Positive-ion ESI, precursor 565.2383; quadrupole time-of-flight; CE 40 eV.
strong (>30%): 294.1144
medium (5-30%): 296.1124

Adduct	[2M+Na]+
Neutral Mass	271.1242
Formula	C13H21NO3S
Rdbe	4
